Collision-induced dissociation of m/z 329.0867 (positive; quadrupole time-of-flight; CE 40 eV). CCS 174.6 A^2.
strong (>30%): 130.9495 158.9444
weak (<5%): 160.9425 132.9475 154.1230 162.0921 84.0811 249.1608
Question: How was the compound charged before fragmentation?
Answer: [M+H]+
Question: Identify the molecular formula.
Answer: C14H21BrN2O2
Question: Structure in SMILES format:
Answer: CC(C)C(=O)NC1CCCN(Cc2ccc(Br)o2)C1
Question: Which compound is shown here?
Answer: N-{1-[(5-bromofuran-2-yl)methyl]piperidin-3-yl}-2-methylpropanamide
